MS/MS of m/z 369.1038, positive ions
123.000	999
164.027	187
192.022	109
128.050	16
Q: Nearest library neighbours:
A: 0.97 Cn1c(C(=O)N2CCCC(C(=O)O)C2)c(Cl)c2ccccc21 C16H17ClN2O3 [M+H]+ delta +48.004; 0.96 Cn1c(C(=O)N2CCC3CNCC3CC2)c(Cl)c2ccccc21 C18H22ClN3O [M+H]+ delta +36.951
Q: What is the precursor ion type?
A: [M+H]+
Q: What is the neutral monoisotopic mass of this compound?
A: 368.0961
Q: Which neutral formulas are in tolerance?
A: C10H21FO13 (-0.3 ppm), C12H24ClF2O6P (-0.5 ppm), C17H21ClN2O3S (+1.0 ppm), C13H19F3N4OS2 (+3.5 ppm), C8H20ClF2N6O4P (+6.8 ppm); 145 CHNOPSFCl formulas within 10 ppm
Q: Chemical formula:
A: C17H21ClN2O3S
Q: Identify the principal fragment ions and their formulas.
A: 192.022 C10H7ClNO+; 164.027 C9H7ClN+
Q: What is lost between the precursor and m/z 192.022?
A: C7H15NO2S
Q: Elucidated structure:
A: C1CS(=O)(=O)CC1N(CCC)C(=O)c1c(Cl)c2ccccc2n1C
Q: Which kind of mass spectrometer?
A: Bruker timsTOF Pro 2
Q: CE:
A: 60 eV
Q: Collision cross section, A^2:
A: 181.1
